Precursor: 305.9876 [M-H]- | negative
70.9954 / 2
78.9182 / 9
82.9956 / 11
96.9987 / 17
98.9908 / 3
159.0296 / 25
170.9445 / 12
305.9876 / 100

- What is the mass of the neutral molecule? 306.9956
- Composition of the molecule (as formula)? C12H10BrN3O2
- Anything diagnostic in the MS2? 78.9182 = bromide
- Canonical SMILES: CNc1oc(COc2ccc(Br)cc2)nc1C#N
- MS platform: Orbitrap ID-X
- Collision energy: NCE 20/60 merged
